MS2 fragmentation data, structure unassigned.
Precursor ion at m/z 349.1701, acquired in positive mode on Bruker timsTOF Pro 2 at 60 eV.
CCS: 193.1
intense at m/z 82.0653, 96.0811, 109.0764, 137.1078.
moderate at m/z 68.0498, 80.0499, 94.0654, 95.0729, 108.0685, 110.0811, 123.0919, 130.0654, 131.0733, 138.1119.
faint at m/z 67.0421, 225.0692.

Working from [M+H]+: M = 349.1701 - 1.0073 = 348.1628 Da.
Accurate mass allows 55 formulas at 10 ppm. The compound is C17H24N4O2S (+2.4 ppm, 8 rings plus double bonds).
Assigned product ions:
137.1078 C8H13N2+, loss of C9H12N2O2S
131.0733 C9H9N+, loss of C8H16N3O2S
130.0654 C9H8N+, loss of C8H17N3O2S
123.0919 C7H11N2+, loss of C10H14N2O2S
109.0764 C6H9N2+, loss of C11H16N2O2S
108.0685 C6H8N2+, loss of C11H17N2O2S
94.0654 C6H8N+, loss of C11H17N3O2S
The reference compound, c12ccc(S(=O)(=O)NC)cc1CCN2Cc1c(C)nn(CC)c1C, has the formula C17H24N4O2S.
